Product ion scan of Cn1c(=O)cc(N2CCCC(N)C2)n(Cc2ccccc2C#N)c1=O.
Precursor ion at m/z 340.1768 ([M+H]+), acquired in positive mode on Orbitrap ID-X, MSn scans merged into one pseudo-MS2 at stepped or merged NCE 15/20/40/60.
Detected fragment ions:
**FAINT, 0-5%** 82.0650, 83.0728, 151.0867, 194.0928, 206.0929, 207.1006, 208.1084
**MODERATE, 5-30%** 84.0806, 89.0385, 134.0600, 266.1292, 323.1507
**INTENSE, 30-100%** 116.0494, 340.1770
